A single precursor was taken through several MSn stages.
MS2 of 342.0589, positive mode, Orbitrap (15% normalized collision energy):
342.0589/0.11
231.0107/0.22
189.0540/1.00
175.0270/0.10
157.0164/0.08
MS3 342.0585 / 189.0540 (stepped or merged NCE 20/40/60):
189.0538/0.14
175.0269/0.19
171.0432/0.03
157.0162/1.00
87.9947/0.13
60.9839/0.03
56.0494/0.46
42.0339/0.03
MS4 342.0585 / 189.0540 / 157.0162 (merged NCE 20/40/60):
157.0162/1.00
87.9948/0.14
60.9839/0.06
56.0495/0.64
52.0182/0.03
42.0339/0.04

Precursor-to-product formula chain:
C13H14ClFN5OS+, minus C7H4FNS gives C6H10ClN4O+, minus H4N2 gives C6H6ClN2O+
Adduct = [M+H]+
Formula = C13H13ClFN5OS
Smiles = Cc1c(Cl)c(C(=O)NNC(=S)Nc2ccc(F)cc2)nn1C
